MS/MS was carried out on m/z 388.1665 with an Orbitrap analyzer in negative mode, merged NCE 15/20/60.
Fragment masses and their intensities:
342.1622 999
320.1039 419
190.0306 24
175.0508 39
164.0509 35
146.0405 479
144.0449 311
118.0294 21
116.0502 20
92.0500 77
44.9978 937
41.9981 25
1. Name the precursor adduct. [M+HCOO]-
2. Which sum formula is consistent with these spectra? C19H22FN3O2
3. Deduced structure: O=C(NCC1CCN1C1CCOCC1)c1cc(F)c2ncccc2c1
